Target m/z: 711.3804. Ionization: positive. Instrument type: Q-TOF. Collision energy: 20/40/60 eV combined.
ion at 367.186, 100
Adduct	[2M+Na]+
Formula	C17H24N6O2
Groups	amide; lactam; imidazole; pyrazole
Smiles	CCN1C(=O)CCC(C(=O)N(C)Cc2cc[nH]n2)C1c1nccn1C
